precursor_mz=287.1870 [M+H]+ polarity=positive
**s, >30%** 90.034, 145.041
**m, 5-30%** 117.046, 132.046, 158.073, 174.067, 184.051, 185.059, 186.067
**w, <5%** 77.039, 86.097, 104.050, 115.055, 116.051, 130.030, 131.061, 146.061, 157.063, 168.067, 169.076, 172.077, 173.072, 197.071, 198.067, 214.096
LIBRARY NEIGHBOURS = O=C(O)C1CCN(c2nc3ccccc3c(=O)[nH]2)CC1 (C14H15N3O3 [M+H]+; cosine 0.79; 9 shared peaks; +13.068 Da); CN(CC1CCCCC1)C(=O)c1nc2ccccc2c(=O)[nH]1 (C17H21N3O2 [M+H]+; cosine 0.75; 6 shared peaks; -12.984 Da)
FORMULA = C16H22N4O
FRAGMENTS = 186.067 C10H8N3O+, 185.059 C10H7N3O+, 158.073 C9H8N3+, 145.041 C8H5N2O+, 117.046 C7H5N2+
GROUPS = tertiary amine, benzene ring, pyrrolidine, pyrimidine
SMILES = CCN(CC)C1CCN(c2nc3ccccc3c(=O)[nH]2)C1
INSTRUMENT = Bruker timsTOF Pro 2
COLLISION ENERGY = 60 eV
CCS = 166.7
